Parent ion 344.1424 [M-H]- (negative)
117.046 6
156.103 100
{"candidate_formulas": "C14H19N9S (+3.7 ppm), C18H23N3O2S (-4.1 ppm), C12H21FN7O2P (+5.3 ppm); 58 CHNOPSFCl formulas within 10 ppm", "formula": "C18H23N3O2S", "precursor_ion": "C18H22N3O2S-", "fragments": "156.103 C8H14NO2-", "smiles": "CC1CC(C(=O)O)CC(C)N1Cc1csc(Nc2ccccc2)n1", "instrument": "Bruker timsTOF Pro 2", "collision_energy": "40 eV", "ccs": "183.4"}
